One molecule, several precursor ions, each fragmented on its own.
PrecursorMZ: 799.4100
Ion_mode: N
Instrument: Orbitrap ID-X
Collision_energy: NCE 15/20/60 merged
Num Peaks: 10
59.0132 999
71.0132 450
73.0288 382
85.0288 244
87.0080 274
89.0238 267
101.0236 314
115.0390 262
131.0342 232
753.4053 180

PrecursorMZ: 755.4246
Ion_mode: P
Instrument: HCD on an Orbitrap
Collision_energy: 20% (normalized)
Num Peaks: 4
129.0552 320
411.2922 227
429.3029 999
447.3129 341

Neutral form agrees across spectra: 754.4118 from 799.4100 as [M+HCOO]-, 754.4173 from 755.4246 as [M+H]+.
1. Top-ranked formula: C39H62O14
2. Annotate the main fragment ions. from the [M+HCOO]- precursor, 101.0236 C4H5O3-, 87.0080 C3H3O3-, 73.0288 C3H5O2-, 71.0132 C3H3O2-, 59.0132 C2H3O2-
3. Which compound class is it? Lipids and lipid-like molecules / Steroids and steroid derivatives
4. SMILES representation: CC1CCC2(OC1)OC1CC3C4CC(=O)C5CC(OC6OC(CO)C(O)C(O)C6OC6OC(C)C(O)C(O)C6O)CCC5(C)C4CCC3(C)C1(O)C2C
5. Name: 25(R)-3
